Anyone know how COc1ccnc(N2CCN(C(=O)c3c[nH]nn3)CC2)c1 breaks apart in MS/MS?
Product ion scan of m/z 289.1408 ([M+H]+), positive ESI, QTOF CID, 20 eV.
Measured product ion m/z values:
192.114 100 "C10H14N3O+"; 289.142 81 "C13H17N6O2+"; 151.087 16 "C8H11N2O+"; 194.094 11 "C9H12N3O2+"; 261.135 10; 125.071 7 "C6H9N2O+"; 149.071 6 "C8H9N2O+"; 194.129 6 "C10H16N3O+"; 70.029 4 "C3H4NO+"; 233.141 4; 244.109 4; 205.110 2; 164.083 2 "C8H10N3O+"
